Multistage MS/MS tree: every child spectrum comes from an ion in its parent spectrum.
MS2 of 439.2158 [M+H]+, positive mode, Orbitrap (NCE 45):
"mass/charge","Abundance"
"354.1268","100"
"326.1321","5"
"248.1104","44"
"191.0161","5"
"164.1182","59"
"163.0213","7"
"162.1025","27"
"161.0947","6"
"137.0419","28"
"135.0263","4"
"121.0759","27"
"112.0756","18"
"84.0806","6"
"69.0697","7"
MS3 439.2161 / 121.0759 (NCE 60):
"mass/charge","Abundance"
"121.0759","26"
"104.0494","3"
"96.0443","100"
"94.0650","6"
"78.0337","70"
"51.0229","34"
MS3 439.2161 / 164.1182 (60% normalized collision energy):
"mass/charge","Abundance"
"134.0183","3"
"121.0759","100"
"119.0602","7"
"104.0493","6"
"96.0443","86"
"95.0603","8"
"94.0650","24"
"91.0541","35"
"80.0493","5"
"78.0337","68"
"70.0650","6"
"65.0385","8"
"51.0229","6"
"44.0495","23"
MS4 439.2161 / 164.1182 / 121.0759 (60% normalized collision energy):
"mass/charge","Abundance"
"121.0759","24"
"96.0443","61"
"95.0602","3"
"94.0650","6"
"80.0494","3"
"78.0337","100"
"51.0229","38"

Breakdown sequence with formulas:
C24H31N4O2S+, minus C17H22N2O2S gives C7H9N2+
C24H31N4O2S+, minus C15H17NO2S gives C9H14N3+, minus C2H5N gives C7H9N2+
Give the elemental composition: C24H30N4O2S
Suggested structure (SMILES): O=C(c1cc2c(s1)CCC(C(=O)N1CCN(c3ccccn3)CC1)C2)N1CCCCC1
Proposed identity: 1-[2-(PIPERIDINE-1-CARBONYL)-4,5,6,7-TETRAHYDRO-1-BENZOTHIOPHENE-5-CARBONYL]-4-(PYRIDIN-2-YL)PIPERAZINE
